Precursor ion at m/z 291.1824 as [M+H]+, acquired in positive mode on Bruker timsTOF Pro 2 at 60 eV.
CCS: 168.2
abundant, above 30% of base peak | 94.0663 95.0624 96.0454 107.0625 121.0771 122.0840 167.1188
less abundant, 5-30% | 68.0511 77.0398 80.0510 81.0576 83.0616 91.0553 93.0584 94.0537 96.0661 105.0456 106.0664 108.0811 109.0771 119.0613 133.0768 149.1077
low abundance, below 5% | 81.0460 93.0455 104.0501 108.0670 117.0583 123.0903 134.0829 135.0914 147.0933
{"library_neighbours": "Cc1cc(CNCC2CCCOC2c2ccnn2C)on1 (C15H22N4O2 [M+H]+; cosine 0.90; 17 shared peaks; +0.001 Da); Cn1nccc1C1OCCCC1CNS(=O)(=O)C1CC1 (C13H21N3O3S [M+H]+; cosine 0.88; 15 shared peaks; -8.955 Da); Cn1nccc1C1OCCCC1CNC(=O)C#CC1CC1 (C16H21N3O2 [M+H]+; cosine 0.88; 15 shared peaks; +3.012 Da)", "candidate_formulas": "C12H23FN4O3 (-1.0 ppm), C15H22N4O2 (+2.9 ppm), C15H30OS2 (+4.5 ppm), C10H23ClN8 (+5.9 ppm); 12 CHNOPSFCl formulas within 10 ppm", "formula": "C15H22N4O2", "groups": "secondary amine, pyrazole", "smiles": "Cc1nocc1CNCC1CCCOC1c1ccnn1C"}
